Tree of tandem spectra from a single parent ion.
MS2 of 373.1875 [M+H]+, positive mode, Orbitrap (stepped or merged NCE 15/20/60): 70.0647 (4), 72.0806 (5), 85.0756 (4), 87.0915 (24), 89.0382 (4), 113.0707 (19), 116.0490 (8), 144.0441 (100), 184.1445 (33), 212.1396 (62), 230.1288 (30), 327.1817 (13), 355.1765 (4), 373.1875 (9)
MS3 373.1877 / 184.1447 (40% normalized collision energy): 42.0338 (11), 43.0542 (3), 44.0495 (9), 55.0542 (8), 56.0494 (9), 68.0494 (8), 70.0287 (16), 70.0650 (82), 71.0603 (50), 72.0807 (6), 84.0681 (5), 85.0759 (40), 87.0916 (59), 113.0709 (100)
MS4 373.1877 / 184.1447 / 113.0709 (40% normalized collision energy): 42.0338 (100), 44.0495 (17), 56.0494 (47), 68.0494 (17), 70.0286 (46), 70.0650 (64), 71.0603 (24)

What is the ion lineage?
C19H25N4O4+, minus C10H7NO3 gives C9H18N3O+, minus C4H9N gives C5H9N2O+
Q: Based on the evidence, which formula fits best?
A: C19H24N4O4
Q: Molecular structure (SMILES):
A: CC(C)C(NC(=O)N1CCN(C(=O)c2cc3ccccc3[nH]2)CC1)C(=O)O
Q: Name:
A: N-{[4-(1H-indol-2-ylcarbonyl)piperazin-1-yl]carbonyl}-L-valine
